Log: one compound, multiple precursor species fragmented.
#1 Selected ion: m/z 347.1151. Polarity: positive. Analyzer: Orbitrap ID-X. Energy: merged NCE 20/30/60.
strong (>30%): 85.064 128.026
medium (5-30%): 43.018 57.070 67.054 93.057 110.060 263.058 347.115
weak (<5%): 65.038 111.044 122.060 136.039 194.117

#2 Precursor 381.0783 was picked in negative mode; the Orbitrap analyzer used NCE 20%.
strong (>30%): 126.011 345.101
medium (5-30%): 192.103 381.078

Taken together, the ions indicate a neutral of 346.1078 from 347.1151 as [M+H]+, 346.1089 from 381.0783 as [M+Cl]-.
Formula: C18H19ClN2O3
Fragments: from the [M+H]+ precursor, 263.058 C13H12ClN2O2+; 128.026 C6H7ClN+; 110.060 C6H8NO+; 85.064 C5H9O+; 43.018 C2H3O+
Smiles: O=C(Nc1ccc(Cl)cc1)Nc1cccc(OCC2CCCO2)c1
Name: N-(4-chlorophenyl)-N'-[3-(tetrahydro-2-furanylmethoxy)phenyl]urea
